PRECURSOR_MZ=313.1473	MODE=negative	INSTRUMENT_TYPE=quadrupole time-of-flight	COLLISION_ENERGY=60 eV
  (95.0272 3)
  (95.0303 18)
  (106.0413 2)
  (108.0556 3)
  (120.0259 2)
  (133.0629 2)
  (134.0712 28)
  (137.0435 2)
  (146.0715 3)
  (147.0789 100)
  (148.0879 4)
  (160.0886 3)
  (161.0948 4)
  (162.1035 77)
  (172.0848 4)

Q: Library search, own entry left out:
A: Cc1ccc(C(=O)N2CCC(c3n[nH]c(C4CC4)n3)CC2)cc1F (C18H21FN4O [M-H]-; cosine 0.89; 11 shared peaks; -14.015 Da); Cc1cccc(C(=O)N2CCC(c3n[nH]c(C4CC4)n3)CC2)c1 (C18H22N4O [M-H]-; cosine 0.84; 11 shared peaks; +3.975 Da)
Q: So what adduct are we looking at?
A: [M-H]-
Q: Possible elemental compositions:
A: C17H19FN4O (+0.9 ppm), C10H16F2N10 (+5.8 ppm), C19H22O4 (+8.8 ppm); 34 CHNOPSFCl formulas within 10 ppm
Q: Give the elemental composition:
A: C17H19FN4O
Q: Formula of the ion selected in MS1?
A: C17H18FN4O-
Q: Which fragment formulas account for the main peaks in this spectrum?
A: 162.1035 C9H12N3-, 148.0879 C8H10N3-, 146.0715 C8H8N3-, 134.0712 C7H8N3-, 95.0303 C6H4F-
Q: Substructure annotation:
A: amide, benzene ring, piperidine, aryl fluoride
Q: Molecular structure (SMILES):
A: c1ccc(F)cc1C(=O)N1CCC(c2n[nH]c(C3CC3)n2)CC1
